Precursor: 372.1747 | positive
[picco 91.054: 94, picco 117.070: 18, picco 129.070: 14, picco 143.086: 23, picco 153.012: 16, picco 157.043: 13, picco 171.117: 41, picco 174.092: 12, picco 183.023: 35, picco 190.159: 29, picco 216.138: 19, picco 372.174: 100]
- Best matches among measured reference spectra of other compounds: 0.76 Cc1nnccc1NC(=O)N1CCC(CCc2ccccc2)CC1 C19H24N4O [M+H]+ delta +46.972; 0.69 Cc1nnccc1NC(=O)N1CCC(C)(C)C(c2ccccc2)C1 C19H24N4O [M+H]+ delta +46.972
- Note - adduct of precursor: [M+H]+
- Top-ranked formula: C20H25N3O2S
- Which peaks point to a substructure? 91.054 = benzyl/tropylium
- Degrees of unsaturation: 10
- Predicted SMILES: CC(C)C1C(c2ccccc2)CCN1C(=O)Nc1nc2c(s1)COCC2
- Instrument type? Bruker timsTOF Pro 2
- CE: stepped 20/40/60 eV
- Collision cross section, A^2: 194.9
